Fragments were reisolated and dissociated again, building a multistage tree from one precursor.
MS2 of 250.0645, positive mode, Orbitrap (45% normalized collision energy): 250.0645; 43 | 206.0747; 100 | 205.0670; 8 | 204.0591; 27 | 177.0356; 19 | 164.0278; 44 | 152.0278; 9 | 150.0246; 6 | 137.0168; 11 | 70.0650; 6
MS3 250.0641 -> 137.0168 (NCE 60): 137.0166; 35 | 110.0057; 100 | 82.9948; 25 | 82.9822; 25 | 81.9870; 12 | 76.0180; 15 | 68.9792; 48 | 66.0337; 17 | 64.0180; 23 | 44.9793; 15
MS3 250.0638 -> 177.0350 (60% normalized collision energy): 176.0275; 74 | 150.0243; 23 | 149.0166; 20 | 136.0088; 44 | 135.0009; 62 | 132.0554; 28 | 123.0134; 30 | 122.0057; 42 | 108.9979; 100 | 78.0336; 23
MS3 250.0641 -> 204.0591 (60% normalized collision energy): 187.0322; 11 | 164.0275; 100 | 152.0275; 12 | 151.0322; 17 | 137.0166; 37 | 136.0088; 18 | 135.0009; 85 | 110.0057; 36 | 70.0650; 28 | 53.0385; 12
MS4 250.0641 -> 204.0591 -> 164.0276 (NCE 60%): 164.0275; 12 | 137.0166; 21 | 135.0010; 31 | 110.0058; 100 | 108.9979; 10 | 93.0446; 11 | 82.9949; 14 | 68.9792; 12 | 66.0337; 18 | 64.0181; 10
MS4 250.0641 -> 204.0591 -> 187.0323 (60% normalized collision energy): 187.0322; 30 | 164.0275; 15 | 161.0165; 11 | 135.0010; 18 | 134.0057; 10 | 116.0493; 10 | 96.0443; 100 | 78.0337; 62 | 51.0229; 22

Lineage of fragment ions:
C11H12N3O2S+ -(C5H7NO2)-> C6H5N2S+
C11H12N3O2S+ -(C3H5O2)-> C8H7N3S+
C11H12N3O2S+ -(CH2O2)-> C10H10N3S+ -(C3H4)-> C7H6N3S+
C11H12N3O2S+ -(CH2O2)-> C10H10N3S+ -(H3N)-> C10H7N2S+
Anyone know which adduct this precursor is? [M+H]+. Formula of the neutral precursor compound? C11H11N3O2S. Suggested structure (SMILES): O=C(O)C1CCCN1c1ncnc2sccc12.
